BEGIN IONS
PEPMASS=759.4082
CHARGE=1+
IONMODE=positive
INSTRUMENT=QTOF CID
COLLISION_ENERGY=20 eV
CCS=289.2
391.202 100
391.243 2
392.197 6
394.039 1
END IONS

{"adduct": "[2M+Na]+", "neutral_mass": "368.2100", "formula": "C22H28N2O3", "precursor_ion": "C44H56N4NaO6+"}
